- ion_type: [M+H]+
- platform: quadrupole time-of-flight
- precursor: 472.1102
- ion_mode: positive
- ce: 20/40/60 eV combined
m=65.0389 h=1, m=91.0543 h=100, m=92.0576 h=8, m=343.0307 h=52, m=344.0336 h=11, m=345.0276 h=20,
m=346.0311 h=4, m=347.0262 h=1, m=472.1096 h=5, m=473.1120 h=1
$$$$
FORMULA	C23H22ClN3O4S
SMILES	O=C(O)C1CCN(C(=O)CSc2nc3cc(Cl)ccc3c(=O)n2Cc2ccccc2)CC1
NAME	1-{2-[(3-benzyl-7-chloro-4-oxo-3,4-dihydroquinazolin-2-yl)sulfanyl]acetyl}piperidine-4-carboxylic acid
